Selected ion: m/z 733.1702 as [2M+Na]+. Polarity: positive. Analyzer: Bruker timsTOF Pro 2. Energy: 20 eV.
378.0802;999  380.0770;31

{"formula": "C16H16ClF2N3O2", "rdbe": "9"}
